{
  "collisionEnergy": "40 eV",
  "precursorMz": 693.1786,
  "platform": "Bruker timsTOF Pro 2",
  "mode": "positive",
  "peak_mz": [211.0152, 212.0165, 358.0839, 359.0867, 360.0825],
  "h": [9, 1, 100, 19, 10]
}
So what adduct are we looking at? [2M+Na]+
Provide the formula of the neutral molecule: C15H17N3O4S
Best-matching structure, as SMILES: COc1ccccc1Cc1nnc(SCCN2CCOC2=O)o1
